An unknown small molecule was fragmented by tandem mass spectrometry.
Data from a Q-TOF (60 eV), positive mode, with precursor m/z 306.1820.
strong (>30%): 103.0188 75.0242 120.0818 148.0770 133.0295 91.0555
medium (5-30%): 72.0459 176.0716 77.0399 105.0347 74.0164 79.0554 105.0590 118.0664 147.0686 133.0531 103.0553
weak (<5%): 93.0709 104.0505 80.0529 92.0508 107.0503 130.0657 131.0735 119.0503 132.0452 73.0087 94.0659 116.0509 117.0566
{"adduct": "[M+H]+", "formula": "C16H23N3O3", "smiles": "CN(C)C(=O)c1cccc(C(=O)N2CC(O)C(N(C)C)C2)c1"}
